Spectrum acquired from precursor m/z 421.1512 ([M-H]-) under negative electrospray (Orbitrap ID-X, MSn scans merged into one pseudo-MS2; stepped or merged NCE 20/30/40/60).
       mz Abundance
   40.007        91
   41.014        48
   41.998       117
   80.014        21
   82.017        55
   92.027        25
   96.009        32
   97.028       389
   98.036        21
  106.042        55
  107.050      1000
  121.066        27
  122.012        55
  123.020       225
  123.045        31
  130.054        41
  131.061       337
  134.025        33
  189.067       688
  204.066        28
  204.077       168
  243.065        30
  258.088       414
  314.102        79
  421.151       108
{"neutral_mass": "422.1590", "formula": "C22H22N4O5", "fragments": "258.088 C13H12N3O3-, 204.077 C10H10N3O2-, 123.020 C5H3N2O2-, 122.012 C5H2N2O2-, 107.050 C7H7O-, 97.028 C3H3N3O-, 41.998 CNO-, 40.007 CN2-", "diagnostic_ions": "41.998 = cyanate", "smiles": "COc1ccc(N2CC(c3nnc(NC(=O)COc4ccc(C)cc4)o3)CC2=O)cc1"}
